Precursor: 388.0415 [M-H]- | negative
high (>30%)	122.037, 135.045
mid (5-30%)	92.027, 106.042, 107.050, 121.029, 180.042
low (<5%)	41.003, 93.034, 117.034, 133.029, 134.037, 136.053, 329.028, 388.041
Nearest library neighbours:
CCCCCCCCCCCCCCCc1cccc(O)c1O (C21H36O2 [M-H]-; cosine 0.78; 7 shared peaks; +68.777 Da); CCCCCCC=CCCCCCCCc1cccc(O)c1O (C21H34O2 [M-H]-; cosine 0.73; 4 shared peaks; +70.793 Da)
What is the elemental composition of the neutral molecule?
C19H16ClNO4S
Which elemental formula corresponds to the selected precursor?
C19H15ClNO4S-
Fragment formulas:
135.045 C8H7O2-; 121.029 C7H5O2-; 107.050 C7H7O-
Identify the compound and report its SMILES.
Cc1cc(OCc2nc(-c3ccccc3Cl)cs2)ccc1OCC(=O)O
MS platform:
Orbitrap ID-X, MSn scans merged into one pseudo-MS2
CE:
merged NCE 20/30/40/60
